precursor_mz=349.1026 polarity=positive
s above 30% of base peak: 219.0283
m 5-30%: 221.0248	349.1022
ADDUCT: [M+H]+
NEUTRAL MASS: 348.0944
FORMULA: C17H17FN2O3S
PRECURSOR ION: C17H18FN2O3S+
SMILES: Cc1cc(C(=O)N2CCOC(C(N)=O)C2)sc1-c1ccc(F)cc1
INSTRUMENT: Bruker timsTOF Pro 2
COLLISION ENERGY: 20 eV
CCS: 181.4
